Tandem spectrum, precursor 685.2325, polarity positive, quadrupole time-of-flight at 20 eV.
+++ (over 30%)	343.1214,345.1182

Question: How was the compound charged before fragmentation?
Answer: [2M+H]+
Question: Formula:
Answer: C19H19ClN2O2
Question: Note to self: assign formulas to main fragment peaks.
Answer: 343.1214 C19H20ClN2O2+
